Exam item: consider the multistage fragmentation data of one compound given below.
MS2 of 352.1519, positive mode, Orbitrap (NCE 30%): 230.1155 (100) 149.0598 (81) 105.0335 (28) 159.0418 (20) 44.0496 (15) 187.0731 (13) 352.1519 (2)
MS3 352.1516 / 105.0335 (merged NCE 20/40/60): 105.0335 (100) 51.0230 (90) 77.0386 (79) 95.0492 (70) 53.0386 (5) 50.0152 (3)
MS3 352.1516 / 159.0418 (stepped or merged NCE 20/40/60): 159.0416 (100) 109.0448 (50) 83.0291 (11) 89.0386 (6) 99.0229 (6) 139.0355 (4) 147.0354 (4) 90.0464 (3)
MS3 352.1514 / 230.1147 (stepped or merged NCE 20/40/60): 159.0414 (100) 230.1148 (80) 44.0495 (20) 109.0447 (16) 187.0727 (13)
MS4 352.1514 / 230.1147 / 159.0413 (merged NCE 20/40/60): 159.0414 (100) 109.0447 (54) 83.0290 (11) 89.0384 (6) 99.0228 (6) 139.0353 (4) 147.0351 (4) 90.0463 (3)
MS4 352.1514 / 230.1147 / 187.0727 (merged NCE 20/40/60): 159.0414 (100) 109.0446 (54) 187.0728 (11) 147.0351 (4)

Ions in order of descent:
C19H21F3NO2+, minus C12H16F3NO gives C7H5O+
C19H21F3NO2+, minus C11H15NO2 gives C8H6F3+
C19H21F3NO2+, minus C7H6O2 gives C12H15F3N+, minus C4H9N gives C8H6F3+
C19H21F3NO2+, minus C7H6O2 gives C12H15F3N+, minus C2H5N gives C10H10F3+
ADDUCT: [M+H]+
FORMULA: C19H20F3NO2
CLASS: Benzenoids > Benzene and substituted derivatives > Benzoic acids and derivatives
SMILES: CC(Cc1cccc(C(F)(F)F)c1)NCCOC(=O)c1ccccc1
NAME: benfluorex
